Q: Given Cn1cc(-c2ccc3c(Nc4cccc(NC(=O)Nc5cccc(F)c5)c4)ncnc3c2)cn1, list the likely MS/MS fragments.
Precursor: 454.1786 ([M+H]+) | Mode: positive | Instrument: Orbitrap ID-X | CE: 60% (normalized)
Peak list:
above 30% of base peak at m/z 343.1302 [C19H15N6O+].
5-30% at m/z 317.1511 [C18H17N6+] 300.1250 209.0820 [C12H9N4+] 135.0548 [C7H7N2O+].
below 5% at m/z 302.1037 199.0978 184.0871 175.0865 112.0553 [C6H7FN+] 92.0490 [C6H6N+].
